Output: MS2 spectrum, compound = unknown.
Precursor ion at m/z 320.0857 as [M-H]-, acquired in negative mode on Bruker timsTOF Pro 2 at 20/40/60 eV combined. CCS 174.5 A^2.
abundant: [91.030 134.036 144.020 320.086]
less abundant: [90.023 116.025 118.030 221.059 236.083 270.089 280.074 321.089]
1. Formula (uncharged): C15H13F2N3O3
2. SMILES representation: c1(OC)cccc(CNC(=O)c2cc(C#N)c[nH]2)c1OC(F)F
3. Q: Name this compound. 4-cyano-N-{[2-(difluoromethoxy)-3-methoxyphenyl]methyl}-1H-pyrrole-2-carboxamide
